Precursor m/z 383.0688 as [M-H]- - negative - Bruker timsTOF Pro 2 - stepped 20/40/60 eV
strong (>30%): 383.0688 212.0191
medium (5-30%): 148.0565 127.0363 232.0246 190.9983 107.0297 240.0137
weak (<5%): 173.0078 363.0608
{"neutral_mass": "384.0755", "formula": "C17H15F3N2O3S", "rdbe": "10", "groups": "lactam, sulfonamide, benzene ring, aryl fluoride", "smiles": "c1(F)ccccc1N1CCC(NS(=O)(=O)c2cc(C)c(F)cc2F)C1=O"}
